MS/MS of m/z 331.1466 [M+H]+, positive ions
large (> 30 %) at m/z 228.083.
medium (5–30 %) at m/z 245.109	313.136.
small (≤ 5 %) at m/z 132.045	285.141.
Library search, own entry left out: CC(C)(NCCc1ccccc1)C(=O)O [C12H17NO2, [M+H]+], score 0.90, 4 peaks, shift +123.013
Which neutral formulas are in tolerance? C12H27ClN2O4S (+4.0 ppm), C18H19FN2O3 (+4.1 ppm), C11H27N2O5PS (+4.5 ppm), C18H22ClF3 (+9.4 ppm), C13H22N4O4S (+9.5 ppm); 58 CHNOPSFCl formulas within 10 ppm
From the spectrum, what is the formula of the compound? C18H19FN2O3
Major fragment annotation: 313.136 C18H18FN2O2+, 245.109 C14H14FN2O+, 228.083 C14H11FNO+
What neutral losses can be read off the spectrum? H2O (water) to 313.136
Compound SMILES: CC(C)(O)C(=O)NCc1cccc(NC(=O)c2cccc(F)c2)c1
MS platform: Bruker timsTOF Pro 2
Energy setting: 20 eV
Collision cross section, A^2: 178.6
